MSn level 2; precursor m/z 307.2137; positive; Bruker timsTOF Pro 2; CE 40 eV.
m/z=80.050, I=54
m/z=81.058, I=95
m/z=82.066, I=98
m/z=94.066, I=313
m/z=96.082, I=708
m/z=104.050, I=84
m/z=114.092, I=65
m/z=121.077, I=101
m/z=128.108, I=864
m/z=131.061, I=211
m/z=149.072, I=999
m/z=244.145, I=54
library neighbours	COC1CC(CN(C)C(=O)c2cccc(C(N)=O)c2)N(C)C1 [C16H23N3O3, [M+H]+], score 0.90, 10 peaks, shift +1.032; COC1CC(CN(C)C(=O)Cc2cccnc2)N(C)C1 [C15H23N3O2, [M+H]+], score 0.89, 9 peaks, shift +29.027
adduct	[M+H]+
neutral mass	306.2056
candidate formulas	C9H26N10S (+0.5 ppm), C14H31N2O3P (-2.6 ppm), C16H26N4O2 (+2.8 ppm), C11H27ClN8 (+5.6 ppm), C15H30O6 (+7.1 ppm); 11 CHNOPSFCl formulas within 10 ppm
formula	C16H26N4O2
precursor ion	C16H27N4O2+
groups	amide, methoxy, tertiary amine, pyrrolidine, pyrimidine
smiles	COC1CC(CN(C)C(=O)c2cncnc2C(C)C)N(C)C1
name	N-{[(2S,4S)-4-methoxy-1-methylpyrrolidin-2-yl]methyl}-N-methyl-4-(propan-2-yl)pyrimidine-5-carboxamide
